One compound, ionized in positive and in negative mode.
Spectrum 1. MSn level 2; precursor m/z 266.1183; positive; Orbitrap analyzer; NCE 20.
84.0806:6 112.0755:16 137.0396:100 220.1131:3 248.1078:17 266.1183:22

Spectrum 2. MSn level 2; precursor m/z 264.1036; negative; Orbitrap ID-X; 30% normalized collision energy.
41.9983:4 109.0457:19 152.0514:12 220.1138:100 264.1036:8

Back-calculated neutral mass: 265.1110 from 266.1183 as [M+H]+, 265.1109 from 264.1036 as [M-H]-.
FORMULA	C14H16FNO3
FRAGMENTS	from the [M+H]+ precursor, 248.1078 C14H15FNO2+; 137.0396 C8H6FO+; 112.0755 C6H10NO+; 84.0806 C5H10N+
SMILES	Cc1cc(C(=O)N2CCCC(C(=O)O)C2)ccc1F
